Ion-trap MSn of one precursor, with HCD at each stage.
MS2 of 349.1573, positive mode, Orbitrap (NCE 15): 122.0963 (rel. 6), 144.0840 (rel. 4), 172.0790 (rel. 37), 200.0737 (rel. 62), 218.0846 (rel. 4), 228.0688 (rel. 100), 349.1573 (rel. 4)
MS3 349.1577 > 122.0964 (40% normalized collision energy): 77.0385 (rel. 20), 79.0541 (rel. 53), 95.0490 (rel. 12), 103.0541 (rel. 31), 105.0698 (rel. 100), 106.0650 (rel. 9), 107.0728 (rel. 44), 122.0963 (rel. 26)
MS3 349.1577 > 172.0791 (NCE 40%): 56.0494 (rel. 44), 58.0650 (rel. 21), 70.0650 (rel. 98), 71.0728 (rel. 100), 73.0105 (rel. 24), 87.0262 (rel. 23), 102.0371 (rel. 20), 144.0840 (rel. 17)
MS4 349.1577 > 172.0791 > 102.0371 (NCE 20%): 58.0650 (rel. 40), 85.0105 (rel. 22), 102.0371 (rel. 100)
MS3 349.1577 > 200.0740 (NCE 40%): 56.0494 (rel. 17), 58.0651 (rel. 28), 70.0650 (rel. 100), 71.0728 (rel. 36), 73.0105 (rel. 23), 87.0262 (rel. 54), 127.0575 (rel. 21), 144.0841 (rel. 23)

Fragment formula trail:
C18H25N2O3S+ -(C10H13NO3S)-> C8H12N+
C18H25N2O3S+ -(C10H11NO2)-> C8H14NOS+ -(C4H6O)-> C4H8NS+
C18H25N2O3S+ -(C9H11NO)-> C9H14NO2S+
ADDUCT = [M+H]+
FORMULA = C18H24N2O3S
SMILES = CCC1SC(CC)C(=O)N(CC(=O)Nc2cccc(C)c2C)C1=O
